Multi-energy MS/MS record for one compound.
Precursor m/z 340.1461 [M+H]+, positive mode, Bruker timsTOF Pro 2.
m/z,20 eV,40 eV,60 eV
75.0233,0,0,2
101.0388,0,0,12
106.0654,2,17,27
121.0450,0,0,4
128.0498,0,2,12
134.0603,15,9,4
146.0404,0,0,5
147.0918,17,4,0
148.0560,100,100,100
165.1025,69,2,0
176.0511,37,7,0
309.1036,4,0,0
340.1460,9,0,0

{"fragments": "176.0511 C10H7FNO+, 165.1025 C9H13N2O+, 148.0560 C9H7FN+, 147.0918 C9H11N2+, 134.0603 C8H8NO+, 128.0498 C9H6N+, 106.0654 C7H8N+, 101.0388 C8H5+", "formula": "C19H18FN3O2", "smiles": "CNC(=O)Cc1ccccc1NC(=O)Cc1c[nH]c2cc(F)ccc12"}
